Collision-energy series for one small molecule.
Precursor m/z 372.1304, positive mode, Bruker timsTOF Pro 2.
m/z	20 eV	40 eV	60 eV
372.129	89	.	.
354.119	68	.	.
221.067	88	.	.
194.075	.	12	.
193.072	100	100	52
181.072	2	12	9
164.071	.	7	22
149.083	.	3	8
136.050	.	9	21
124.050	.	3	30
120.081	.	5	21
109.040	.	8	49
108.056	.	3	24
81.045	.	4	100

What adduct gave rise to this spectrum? [M+H]+
Formula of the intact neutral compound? C17H17N5O5
Identified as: 4-[2-(1,3-dimethyl-2,6-dioxo-2,3,6,7-tetrahydro-1H-purin-7-yl)acetamido]-2-methylbenzoic acid
Enter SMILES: Cc1cc(NC(=O)Cn2cnc3c2c(=O)n(C)c(=O)n3C)ccc1C(=O)O
